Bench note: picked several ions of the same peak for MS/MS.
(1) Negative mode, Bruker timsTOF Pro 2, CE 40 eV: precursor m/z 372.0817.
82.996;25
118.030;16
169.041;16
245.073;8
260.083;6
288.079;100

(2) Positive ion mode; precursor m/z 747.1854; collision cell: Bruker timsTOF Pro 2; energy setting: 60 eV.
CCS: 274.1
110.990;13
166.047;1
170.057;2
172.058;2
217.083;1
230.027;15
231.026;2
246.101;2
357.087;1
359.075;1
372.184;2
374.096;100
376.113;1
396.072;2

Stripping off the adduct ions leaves 373.0890 from 372.0817 as [M-H]-; 373.0891 from 747.1854 as [2M+H]+.
Formula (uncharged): C21H15N3O2S
Can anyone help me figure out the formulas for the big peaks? from the [M-H]- precursor, 288.079 C17H10N3O2-, 245.073 C16H9N2O-, 169.041 C10H5N2O-, 118.030 C7H4NO-, 82.996 C4H3S-
Can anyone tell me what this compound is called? N-{3-[(quinolin-3-yl)carbamoyl]phenyl}thiophene-2-carboxamide
In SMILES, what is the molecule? O=C(Nc1cnc2ccccc2c1)c1cccc(NC(=O)c2cccs2)c1
